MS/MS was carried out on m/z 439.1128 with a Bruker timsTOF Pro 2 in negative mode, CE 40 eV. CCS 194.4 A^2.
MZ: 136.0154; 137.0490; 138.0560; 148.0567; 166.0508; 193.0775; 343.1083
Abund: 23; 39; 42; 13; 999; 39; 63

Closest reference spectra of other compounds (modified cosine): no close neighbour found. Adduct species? [M+HCOO]-. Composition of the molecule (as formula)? C19H17F3N2O4. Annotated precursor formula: C20H18F3N2O6-. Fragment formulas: 343.1083 C18H16FN2O4-; 166.0508 C8H8NO3-; 138.0560 C7H8NO2-. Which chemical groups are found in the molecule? urea; benzene ring; aryl fluoride. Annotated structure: c1c(CNC(=O)NC2CCc3cc(F)ccc32)c(OC(F)F)cc2c1OCO2. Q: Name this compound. 3-{[6-(difluoromethoxy)-1,3-dioxaindan-5-yl]methyl}-1-(5-fluoro-2,3-dihydro-1H-inden-1-yl)urea.
